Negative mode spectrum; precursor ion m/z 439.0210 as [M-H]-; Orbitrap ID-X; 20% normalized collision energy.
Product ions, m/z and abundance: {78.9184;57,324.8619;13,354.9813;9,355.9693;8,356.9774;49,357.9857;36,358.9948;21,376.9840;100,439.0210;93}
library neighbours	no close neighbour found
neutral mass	440.0296
formula	C17H15BrF2N4O3
groups	amide, alcohol, aniline nitrogen, benzene ring, imidazole, aryl fluoride, aryl bromide
smiles	Cn1cnc2c(F)c(Nc3ccc(Br)cc3F)c(C(=O)NOCCO)cc21
name	Binimetinib
